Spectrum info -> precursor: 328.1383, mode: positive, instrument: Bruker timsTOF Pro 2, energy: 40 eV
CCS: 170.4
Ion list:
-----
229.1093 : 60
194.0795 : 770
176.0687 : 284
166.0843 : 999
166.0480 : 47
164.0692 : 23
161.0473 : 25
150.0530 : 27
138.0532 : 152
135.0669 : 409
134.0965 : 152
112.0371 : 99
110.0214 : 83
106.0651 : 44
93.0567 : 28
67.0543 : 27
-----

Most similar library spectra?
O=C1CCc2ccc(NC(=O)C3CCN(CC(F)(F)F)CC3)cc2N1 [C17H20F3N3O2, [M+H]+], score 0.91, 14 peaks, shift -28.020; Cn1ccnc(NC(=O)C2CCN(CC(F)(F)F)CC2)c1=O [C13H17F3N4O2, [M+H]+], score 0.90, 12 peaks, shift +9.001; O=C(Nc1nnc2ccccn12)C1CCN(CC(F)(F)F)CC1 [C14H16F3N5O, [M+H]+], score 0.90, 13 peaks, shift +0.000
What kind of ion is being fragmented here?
[M+H]+
Write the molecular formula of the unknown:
C14H16F3N5O
Exercise: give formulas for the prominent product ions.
194.0795 C8H11F3NO+; 176.0687 C8H9F3N+; 166.0843 C7H11F3N+; 138.0532 C5H7F3N+; 135.0669 C6H7N4+
2D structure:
O=C(Nc1ccnc2ccnn12)C1CCN(CC(F)(F)F)CC1
